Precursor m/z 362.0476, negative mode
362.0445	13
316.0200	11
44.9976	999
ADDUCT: [M+HCOO]-
FORMULA: C13H16ClNO4S
RDBE: 6
SMILES: CN(C(=O)COc1ccc(Cl)cc1)C1CCS(=O)(=O)C1
INSTRUMENT: Orbitrap ID-X
COLLISION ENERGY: NCE 15/20/60 merged
